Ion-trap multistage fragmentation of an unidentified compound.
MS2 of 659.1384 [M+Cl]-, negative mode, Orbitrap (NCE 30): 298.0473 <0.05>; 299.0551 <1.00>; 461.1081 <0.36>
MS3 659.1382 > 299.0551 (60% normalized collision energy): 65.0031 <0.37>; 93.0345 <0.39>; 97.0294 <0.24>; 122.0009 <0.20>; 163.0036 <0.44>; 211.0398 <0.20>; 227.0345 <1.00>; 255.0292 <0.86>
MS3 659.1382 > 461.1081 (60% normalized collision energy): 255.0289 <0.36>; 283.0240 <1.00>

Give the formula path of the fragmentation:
C28H32ClO16- -(C12H21ClO10)-> C16H11O6-
C28H32ClO16- -(C6H11ClO5)-> C22H21O11-
Question: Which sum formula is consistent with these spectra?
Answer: C28H32O16
Question: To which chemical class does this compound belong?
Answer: Phenylpropanoids and polyketides > Flavonoids > Flavonoid glycosides
Question: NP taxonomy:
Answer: Shikimates and Phenylpropanoids > Flavonoids
Question: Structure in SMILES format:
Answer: COc1cc(O)c2c(=O)c(OC3OC(CO)C(O)C(O)C3O)c(-c3ccc(OC4OC(CO)C(O)C(O)C4O)cc3)oc2c1
Question: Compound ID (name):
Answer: Complanatuside
